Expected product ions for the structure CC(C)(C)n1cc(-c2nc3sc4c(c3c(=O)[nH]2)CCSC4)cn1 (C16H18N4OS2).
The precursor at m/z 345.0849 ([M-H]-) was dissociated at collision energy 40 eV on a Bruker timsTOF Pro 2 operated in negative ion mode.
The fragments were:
| mass | intensity |
| ----- | ----- |
| 148.088 | 13 |
| 215.016 | 9 |
| 216.024 | 14 |
| 241.020 | 13 |
| 242.027 | 19 |
| 243.035 | 18 |
| 287.007 | 3 |
| 289.023 | 3 |
| 299.098 | 100 |
| 311.099 | 3 |
| 312.104 | 2 |
| 345.085 | 6 |
CCS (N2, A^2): 192.0
